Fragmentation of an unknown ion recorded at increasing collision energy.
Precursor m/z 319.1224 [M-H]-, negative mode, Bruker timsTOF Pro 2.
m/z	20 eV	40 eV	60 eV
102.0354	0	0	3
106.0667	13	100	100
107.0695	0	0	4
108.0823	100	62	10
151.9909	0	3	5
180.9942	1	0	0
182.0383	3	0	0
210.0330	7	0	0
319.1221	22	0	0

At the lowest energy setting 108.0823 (C7H10N-) is the base peak; at the highest, 106.0667 (C7H8N-) is.
Assign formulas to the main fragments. 108.0823 C7H10N-; 106.0667 C7H8N-. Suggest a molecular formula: C17H21ClN2O2. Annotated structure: CCOc1ccc(CNC(=O)C2(C#N)CCCCC2)cc1Cl.
